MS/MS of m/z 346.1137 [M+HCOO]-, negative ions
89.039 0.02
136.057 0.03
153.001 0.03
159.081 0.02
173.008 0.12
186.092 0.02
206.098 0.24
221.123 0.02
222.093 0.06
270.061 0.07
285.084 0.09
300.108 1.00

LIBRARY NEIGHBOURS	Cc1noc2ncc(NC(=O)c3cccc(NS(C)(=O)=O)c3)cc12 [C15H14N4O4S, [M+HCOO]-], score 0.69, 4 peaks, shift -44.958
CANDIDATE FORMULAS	C12H14F3N5O (+1.5 ppm), C14H20FNO3S (+2.3 ppm), C10H19F3N3O2P (-4.0 ppm), C14H23NO2S2 (-5.1 ppm), C9H15N7O5 (+6.7 ppm); 34 CHNOPSFCl formulas within 10 ppm
FORMULA	C14H20FNO3S
FRAGMENTS	300.108 C14H19FNO3S-, 285.084 C13H16FNO3S-, 270.061 C12H13FNO3S-, 206.098 C12H13FNO-, 173.008 C7H6FO2S-
NEUTRAL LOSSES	CH2O2 (formic acid from the adduct) to 300.108
RDBE	5
SMILES	CCCCC(=O)NC(C)c1ccc(S(C)(=O)=O)c(F)c1
NAME	N-[1-(3-fluoro-4-methanesulfonylphenyl)ethyl]pentanamide
INSTRUMENT	Bruker timsTOF Pro 2
COLLISION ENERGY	20/40/60 eV combined
CCS	182.0
